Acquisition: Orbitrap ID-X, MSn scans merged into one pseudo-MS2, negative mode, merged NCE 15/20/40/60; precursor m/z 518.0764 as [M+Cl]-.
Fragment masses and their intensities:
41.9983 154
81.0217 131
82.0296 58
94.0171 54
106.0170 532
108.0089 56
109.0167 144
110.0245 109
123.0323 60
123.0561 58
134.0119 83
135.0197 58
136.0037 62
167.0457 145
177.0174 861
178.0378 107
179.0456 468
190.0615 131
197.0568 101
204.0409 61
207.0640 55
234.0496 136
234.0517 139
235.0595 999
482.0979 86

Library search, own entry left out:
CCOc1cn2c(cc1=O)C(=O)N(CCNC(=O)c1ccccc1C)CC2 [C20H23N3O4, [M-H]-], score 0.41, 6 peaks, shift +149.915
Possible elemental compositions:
C24H19F2N3O4S (+1.2 ppm), C18H21F4N3O6S (-3.6 ppm), C16H30Cl2F2N3O3PS (-4.3 ppm), C18H30Cl2F3NO2S2 (+4.7 ppm); 199 CHNOPSFCl formulas within 5 ppm
Molecular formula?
C24H19F2N3O4S
Elemental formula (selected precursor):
C24H19ClF2N3O4S-
Substructure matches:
lactam, thioether, benzene ring, pyridine, morpholine, aryl fluoride
Which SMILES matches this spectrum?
O=C1c2c(O)c(=O)ccn2N(C2c3ccccc3SCc3c2ccc(F)c3F)C2COCCN12
Name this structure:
Baloxavir
